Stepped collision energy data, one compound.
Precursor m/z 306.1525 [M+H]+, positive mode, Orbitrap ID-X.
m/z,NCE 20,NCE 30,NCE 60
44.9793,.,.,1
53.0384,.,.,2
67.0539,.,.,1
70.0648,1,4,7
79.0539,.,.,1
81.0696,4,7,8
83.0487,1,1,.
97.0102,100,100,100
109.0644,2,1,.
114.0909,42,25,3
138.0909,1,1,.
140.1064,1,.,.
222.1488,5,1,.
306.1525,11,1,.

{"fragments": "114.0909 C6H12NO+, 97.0102 C5H5S+", "formula": "C17H23NO2S", "smiles": "O=C(C1CC=CCC1)N(Cc1cccs1)C1CCOCC1"}
